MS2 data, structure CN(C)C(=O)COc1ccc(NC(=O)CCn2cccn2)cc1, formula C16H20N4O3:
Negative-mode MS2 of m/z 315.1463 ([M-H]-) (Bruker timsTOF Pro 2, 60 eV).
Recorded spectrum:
78.036 = 553
106.030 = 521
107.038 = 51
117.035 = 73
134.025 = 999
